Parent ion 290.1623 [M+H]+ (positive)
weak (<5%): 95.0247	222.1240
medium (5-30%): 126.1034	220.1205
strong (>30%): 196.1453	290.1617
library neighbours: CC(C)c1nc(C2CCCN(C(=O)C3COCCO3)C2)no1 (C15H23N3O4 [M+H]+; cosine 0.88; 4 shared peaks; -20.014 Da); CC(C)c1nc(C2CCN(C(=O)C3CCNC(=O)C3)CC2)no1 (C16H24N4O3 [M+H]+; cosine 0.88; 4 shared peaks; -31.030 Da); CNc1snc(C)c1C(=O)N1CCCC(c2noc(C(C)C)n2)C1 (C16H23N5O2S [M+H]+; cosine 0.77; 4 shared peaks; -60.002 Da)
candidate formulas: C8H21F2N5O4 (-3.9 ppm), C14H19N5O2 (+4.0 ppm), C11H23ClF3N3 (+6.1 ppm), C9H19F4N5O (+8.5 ppm), C19H19N3 (-9.9 ppm); 15 CHNOPSFCl formulas within 10 ppm
formula: C14H19N5O2
precursor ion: C14H20N5O2+
fragments: 220.1205 C10H14N5O+; 196.1453 C10H18N3O+; 126.1034 C6H12N3+; 95.0247 C4H3N2O+
groups: amide; piperidine; imidazole
smiles: CC(C)c1nc(C2CCCN(C(=O)c3cnc[nH]3)C2)no1
instrument: Bruker timsTOF Pro 2
collision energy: 20 eV
ccs: 169.4
